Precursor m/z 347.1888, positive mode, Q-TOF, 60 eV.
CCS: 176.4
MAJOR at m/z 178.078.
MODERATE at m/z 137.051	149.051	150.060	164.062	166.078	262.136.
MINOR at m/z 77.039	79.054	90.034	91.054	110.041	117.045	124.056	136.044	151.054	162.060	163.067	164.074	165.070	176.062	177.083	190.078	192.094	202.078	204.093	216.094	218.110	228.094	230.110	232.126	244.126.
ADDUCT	[M+H]+
FORMULA	C18H23FN4O2
FRAGMENTS	178.078 C9H9FN3+, 164.062 C8H7FN3+, 150.060 C8H7FN2+, 149.051 C8H6FN2+, 137.051 C7H6FN2+
RDBE	9
GROUPS	amide, benzene ring, piperidine, imidazole, aryl fluoride
SMILES	Cn1c(N2CCC(C3OCCC3C(N)=O)CC2)nc2c(F)cccc21
